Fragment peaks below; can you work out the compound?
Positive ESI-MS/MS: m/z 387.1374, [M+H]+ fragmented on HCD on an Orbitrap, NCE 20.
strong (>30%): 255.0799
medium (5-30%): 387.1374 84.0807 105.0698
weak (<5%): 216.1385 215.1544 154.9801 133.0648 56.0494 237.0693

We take [M+H]+, so the intact neutral weighs 387.1374 - 1.0073 = 386.1301 Da.
How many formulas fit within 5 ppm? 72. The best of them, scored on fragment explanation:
C20H22N2O4S +0.2 ppm, 100%
C18H24F2N2OS2 +0.8 ppm, 100%
C19H20FN4O2P -1.7 ppm, 100%
C15H23ClN6O2S +2.5 ppm, 100%
C17H23FN2O5S -2.7 ppm, 100%
Result: C20H22N2O4S (+0.2 ppm, RDBE 11). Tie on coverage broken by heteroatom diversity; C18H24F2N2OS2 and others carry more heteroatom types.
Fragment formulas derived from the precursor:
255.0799 C11H15N2O3S+, loss of C9H8O
216.1385 C14H18NO+, loss of C6H5NO3S
105.0698 C8H9+, loss of C12H14N2O4S
84.0807 C5H10N+, loss of C15H13NO4S; tetrahydropyridinium (piperidine type)
Final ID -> O=C(O)c1ccc(C(=O)NC2CCN(C(=O)CCc3ccccc3)CC2)s1 | C20H22N2O4S
Isomers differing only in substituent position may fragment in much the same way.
